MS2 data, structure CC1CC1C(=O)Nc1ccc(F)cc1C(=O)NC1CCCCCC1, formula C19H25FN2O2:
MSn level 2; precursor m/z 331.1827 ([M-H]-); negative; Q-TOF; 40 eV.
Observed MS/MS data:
strong (>30%): 192.084 110.042
medium (5-30%): 249.142
weak (<5%): 331.184 217.077 176.052 136.020 81.035
CCS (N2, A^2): 183.1
